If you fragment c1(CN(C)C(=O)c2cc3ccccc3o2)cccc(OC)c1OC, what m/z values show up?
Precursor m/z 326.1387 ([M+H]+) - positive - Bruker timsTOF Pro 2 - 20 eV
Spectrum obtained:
data <- data.frame(moz = c(136.0527, 145.0287, 151.0762, 188.0713, 295.0965, 326.1384),
  intensity = c(0.37, 0.03, 1.00, 0.05, 0.07, 0.02),
  annotation = c("C8H8O2+", "C9H5O2+", "C9H11O2+", "C11H10NO2+", "C18H15O4+", "C19H20NO4+"))
Ion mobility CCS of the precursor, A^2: 176.1
